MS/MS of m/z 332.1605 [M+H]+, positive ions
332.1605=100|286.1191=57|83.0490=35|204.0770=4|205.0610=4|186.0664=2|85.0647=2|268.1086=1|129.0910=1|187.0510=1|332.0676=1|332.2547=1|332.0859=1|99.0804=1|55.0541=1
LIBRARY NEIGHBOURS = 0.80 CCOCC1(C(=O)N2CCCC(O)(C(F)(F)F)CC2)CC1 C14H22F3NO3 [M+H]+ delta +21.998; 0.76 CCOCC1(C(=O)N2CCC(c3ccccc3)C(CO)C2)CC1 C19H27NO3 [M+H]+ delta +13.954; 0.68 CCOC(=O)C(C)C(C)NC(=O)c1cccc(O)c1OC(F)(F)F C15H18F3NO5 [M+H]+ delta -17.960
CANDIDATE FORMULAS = C17H21N3O4 (+0.1 ppm), C10H27ClN5O3P (-2.4 ppm), C12H24F3N3O2S (-2.7 ppm), C18H22FN3S (+4.2 ppm); 23 CHNOPSFCl formulas within 5 ppm
FORMULA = C17H21N3O4
SMILES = CCOC1COCCC1NC(=O)c1cccn2c(=O)cc(C)nc12
INSTRUMENT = Orbitrap ID-X
COLLISION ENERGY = NCE 20%
